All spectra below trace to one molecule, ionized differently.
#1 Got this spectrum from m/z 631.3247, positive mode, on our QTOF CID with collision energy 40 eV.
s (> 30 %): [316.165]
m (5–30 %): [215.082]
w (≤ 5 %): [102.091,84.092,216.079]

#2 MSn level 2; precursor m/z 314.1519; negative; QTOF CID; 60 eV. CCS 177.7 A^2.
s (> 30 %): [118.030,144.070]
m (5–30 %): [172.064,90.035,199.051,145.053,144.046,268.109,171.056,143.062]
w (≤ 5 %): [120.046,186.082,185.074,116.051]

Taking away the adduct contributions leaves 315.1587 from 631.3247 as [2M+H]+; 315.1592 from 314.1519 as [M-H]-.
- Elemental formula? C17H21N3O3
- What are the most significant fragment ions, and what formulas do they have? from the [M-H]- precursor, 268.109 C15H14N3O2-; 199.051 C11H7N2O2-; 172.064 C10H8N2O-; 144.070 C9H8N2-; 90.035 C6H4N-
- SMILES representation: O(C)c1cccc(-c2nc(C(=O)N3CCC(CO)C3)c(C)[nH]2)c1
